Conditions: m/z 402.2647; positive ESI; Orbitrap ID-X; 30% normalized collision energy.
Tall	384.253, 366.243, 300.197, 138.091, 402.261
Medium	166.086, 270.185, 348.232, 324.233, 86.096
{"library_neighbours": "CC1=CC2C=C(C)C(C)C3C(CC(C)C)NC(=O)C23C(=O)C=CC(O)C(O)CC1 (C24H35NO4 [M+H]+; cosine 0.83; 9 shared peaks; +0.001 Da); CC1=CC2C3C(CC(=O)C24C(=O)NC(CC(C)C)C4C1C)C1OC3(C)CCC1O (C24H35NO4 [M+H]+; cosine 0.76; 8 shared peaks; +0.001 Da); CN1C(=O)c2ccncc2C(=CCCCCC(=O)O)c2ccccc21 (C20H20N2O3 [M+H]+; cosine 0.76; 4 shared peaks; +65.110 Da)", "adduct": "[M+H]+", "neutral_mass": "401.2566", "formula": "C24H35NO4", "fragments": "384.253 C24H34NO3+; 366.243 C24H32NO2+; 300.197 C19H26NO2+; 166.086 C9H12NO2+; 138.091 C8H12NO+", "rdbe": "8", "groups": "lactam; ketone; alcohol", "smiles": "CC1=CC2C3C4OC(C)(CCC4O)C3CC(=O)C23C(=O)NC(CC(C)C)C3C1C"}
